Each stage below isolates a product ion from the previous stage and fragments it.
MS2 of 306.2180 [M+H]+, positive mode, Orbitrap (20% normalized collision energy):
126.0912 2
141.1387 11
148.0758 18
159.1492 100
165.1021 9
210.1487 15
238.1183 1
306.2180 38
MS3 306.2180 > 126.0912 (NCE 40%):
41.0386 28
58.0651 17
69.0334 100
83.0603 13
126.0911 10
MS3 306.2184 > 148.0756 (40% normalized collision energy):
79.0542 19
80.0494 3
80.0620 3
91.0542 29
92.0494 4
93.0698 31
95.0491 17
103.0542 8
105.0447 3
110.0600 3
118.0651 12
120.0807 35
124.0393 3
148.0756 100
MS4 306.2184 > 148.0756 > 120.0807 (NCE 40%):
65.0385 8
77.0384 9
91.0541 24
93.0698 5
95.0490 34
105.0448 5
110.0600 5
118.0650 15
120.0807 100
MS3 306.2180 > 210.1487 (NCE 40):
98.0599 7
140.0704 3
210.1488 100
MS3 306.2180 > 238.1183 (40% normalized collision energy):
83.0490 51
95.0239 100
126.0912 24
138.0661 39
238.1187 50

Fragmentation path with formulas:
C17H28N3O2+ -(C10H16N2O)-> C7H12NO+
C17H28N3O2+ -(C8H18N2O)-> C9H10NO+ -(CO)-> C8H10N+
Formula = C17H27N3O2
Smiles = c12[nH]c(C(=O)N3CCN(CC(C)(C)O)CC3)cc1CCCC2
